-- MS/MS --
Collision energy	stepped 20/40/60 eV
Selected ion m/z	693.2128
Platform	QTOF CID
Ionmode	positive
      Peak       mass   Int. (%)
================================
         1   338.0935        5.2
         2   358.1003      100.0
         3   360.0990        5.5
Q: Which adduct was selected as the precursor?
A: [2M+Na]+
Q: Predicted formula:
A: C13H19F2N3O3S
Q: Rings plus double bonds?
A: 5
